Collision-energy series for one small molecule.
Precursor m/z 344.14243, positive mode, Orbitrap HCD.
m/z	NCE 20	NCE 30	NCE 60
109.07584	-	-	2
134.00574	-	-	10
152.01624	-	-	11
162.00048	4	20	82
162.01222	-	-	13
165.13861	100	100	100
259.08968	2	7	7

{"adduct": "[M+H]+", "fragments": "165.13861 C10H17N2+, 162.00048 C8H4NOS+", "formula": "C18H21N3O2S", "smiles": "O=C1CCCN1CC1CCCCN1C(=O)c1ccc2scnc2c1"}
